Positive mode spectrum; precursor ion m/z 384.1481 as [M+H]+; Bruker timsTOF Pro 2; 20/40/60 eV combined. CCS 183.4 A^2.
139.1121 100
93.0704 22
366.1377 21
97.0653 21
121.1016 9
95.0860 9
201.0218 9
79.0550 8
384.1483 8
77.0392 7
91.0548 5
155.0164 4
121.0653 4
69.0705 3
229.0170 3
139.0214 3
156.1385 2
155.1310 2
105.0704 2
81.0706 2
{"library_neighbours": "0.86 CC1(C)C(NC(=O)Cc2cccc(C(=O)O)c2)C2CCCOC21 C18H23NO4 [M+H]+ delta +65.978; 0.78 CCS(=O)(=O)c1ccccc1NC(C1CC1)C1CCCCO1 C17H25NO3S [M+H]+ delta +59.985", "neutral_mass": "383.1403", "candidate_formulas": "C14H21F4N5OS (+1.4 ppm), C18H25NO6S (+1.5 ppm), C20H22N3O3P (+2.5 ppm), C12H26F4N3O2PS (-2.9 ppm), C13H23F2N5O4S (-8.0 ppm); 98 CHNOPSFCl formulas within 10 ppm", "formula": "C18H25NO6S", "fragments": "366.1377 C18H24NO5S+; 139.1121 C9H15O+; 121.1016 C9H13+; 97.0653 C6H9O+; 93.0704 C7H9+", "diagnostic_ions": "91.0548 = benzyl/tropylium, 77.0392 = phenyl", "groups": "carboxylic acid; methoxy; sulfonamide; benzene ring", "smiles": "COc1ccc(S(=O)(=O)NC2C3CCCOC3C2(C)C)c(CC(=O)O)c1"}
